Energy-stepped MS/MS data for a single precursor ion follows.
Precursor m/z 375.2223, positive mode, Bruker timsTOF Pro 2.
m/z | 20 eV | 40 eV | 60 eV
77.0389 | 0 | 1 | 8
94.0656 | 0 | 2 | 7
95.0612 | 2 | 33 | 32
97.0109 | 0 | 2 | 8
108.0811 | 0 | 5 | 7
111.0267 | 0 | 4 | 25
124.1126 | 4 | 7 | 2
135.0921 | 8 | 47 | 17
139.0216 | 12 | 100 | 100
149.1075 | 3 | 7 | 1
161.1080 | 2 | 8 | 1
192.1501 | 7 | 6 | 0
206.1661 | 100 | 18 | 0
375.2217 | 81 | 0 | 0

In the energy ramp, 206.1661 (C12H20N3+) starts as the base peak and 139.0216 (C7H7OS+) ends as it.
Adduct	[M+H]+
Fragments	206.1661 C12H20N3+; 139.0216 C7H7OS+; 135.0921 C8H11N2+; 111.0267 C6H7S+; 95.0612 C5H7N2+
Formula	C20H30N4OS
Smiles	CCc1ccsc1C(=O)N(C)CC1CCCN(CC)C1c1cnn(C)c1
